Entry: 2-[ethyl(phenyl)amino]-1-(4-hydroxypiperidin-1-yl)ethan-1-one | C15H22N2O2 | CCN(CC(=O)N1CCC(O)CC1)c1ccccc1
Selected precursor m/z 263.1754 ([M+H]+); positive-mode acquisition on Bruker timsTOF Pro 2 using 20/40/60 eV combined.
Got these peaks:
104.0524:19 106.0658:20[C7H8N+] 134.0971:100[C9H12N+] 263.1749:40[C15H23N2O2+]
